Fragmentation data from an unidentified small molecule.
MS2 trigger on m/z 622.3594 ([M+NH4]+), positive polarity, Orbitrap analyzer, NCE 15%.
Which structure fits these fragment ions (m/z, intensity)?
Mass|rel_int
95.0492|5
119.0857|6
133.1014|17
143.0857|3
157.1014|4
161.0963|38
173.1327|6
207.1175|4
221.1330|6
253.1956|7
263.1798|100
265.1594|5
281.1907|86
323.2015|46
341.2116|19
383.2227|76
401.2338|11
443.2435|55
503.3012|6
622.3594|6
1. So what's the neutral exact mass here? 604.3247
2. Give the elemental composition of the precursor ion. C33H52NO10+
3. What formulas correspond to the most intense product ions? 443.2435 C26H35O6+; 383.2227 C24H31O4+; 341.2116 C22H29O3+; 323.2015 C22H27O2+; 161.0963 C11H13O+
4. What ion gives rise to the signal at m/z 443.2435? C26H35O6+
5. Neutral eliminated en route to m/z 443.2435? C7H17NO4
6. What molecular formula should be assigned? C33H48O10
7. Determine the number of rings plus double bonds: 10
8. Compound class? Lipids and lipid-like molecules > Prenol lipids > Diterpenoids
9. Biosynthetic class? Terpenoids > Diterpenoids
10. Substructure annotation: ester
11. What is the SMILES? C=C1C(OC(C)=O)CCC2(C)C(OC(C)=O)C(OC(C)=O)C3=C(C)CC(OC(=O)C(C)CC)C(C(OC(C)=O)C12)C3(C)C
12. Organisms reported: Taxus wallichiana
